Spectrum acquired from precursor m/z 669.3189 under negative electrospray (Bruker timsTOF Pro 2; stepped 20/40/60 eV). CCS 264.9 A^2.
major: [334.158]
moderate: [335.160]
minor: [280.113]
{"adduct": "[2M-H]-", "formula": "C20H21N3O2", "precursor_ion": "C40H41N6O4-", "fragments": "334.158 C20H20N3O2-"}
